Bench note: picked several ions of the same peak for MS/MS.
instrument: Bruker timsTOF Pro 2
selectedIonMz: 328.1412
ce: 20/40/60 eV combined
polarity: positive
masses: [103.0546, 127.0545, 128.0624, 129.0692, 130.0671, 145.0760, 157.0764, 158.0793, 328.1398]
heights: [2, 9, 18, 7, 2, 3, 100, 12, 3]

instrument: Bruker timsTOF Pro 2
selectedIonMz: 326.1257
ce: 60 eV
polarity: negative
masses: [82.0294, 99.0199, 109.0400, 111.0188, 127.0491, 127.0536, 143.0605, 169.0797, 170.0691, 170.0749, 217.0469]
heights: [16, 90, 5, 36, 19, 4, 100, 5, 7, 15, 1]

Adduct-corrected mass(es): 327.1339 from 328.1412 as [M+H]+, 327.1330 from 326.1257 as [M-H]-.
formula	C16H17N5O3
fragments	from the [M-H]- precursor, 143.0605 C9H7N2-; 111.0188 C4H3N2O2-; 109.0400 C5H5N2O-; 99.0199 C3H3N2O2-; 82.0294 C4H4NO-
smiles	O=C(CCC1NC(=O)NC1=O)NCc1ccc(-c2ccn[nH]2)cc1
